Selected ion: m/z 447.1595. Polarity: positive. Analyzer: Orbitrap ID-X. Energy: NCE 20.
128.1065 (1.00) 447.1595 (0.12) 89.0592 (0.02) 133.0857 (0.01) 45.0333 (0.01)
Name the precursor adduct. [M+H]+
Which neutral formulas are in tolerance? C22H24ClFN4O3 (+0.3 ppm), C14H25ClF6N4O3 (+0.6 ppm), C17H25Cl2FN8O (+2.2 ppm), C18H26N2O11 (-3.2 ppm), C15H29ClF2N6OS2 (+4.8 ppm); 128 CHNOPSFCl formulas within 5 ppm
From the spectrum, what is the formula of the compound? C22H24ClFN4O3
Peak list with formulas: 128.1065 C7H14NO+
Please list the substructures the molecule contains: methoxy; tertiary amine; aniline nitrogen; benzene ring; morpholine; pyrimidine; aryl fluoride
Resolved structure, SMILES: COc1cc2ncnc(Nc3ccc(F)c(Cl)c3)c2cc1OCCCN1CCOCC1
Exam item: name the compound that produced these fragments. Gefitinib
